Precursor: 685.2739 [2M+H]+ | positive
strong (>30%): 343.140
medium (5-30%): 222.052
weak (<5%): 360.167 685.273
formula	C17H18N4O4
fragments	343.140 C17H19N4O4+
instrument	Bruker timsTOF Pro 2
collision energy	20 eV
ccs	247.9
